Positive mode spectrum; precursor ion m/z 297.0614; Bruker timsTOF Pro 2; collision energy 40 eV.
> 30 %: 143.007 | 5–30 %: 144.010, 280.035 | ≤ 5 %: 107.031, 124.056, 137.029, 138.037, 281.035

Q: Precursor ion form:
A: [M+H]+
Q: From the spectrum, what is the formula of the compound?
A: C14H11ClF2N2O
Q: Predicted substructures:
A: amide; aniline nitrogen; benzene ring; aryl fluoride; aryl chloride
Q: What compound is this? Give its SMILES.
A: NC(=O)c1ccc(NCc2ccc(F)c(Cl)c2)cc1F
